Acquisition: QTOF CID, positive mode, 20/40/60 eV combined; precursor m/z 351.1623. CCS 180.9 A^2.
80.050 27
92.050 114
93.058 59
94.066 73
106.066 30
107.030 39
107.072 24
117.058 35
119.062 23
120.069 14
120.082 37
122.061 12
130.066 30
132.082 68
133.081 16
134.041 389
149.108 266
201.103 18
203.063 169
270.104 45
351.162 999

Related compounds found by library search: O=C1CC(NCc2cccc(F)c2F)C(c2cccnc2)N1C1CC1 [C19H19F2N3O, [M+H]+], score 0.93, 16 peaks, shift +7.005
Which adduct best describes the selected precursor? [M+H]+
Neutral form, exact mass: 350.1543
So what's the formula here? C20H19FN4O
Fragment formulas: 270.104 C15H13FN3O+; 203.063 C11H8FN2O+; 134.041 C8H5FN+
Substructures: lactam; secondary amine; nitrile; benzene ring; pyridine; aryl fluoride
Proposed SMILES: N#Cc1ccc(CNC2CC(=O)N(C3CC3)C2c2cccnc2)cc1F
